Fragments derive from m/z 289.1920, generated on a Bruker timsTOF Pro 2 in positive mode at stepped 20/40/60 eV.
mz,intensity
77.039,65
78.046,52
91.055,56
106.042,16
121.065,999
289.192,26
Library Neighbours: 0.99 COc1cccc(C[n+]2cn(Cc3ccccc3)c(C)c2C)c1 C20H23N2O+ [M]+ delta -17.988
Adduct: [M+H]+
Formula: C17H24N2O2
Fragments: 121.065 C8H9O+; 91.055 C7H7+; 77.039 C6H5+
Groups: amide; methoxy; primary amine; benzene ring
Smiles: COc1ccc(CN(C(=O)CC2(N)CCC2)C2CC2)cc1
Name: 2-(1-aminocyclobutyl)-N-cyclopropyl-N-[(4-methoxyphenyl)methyl]acetamide
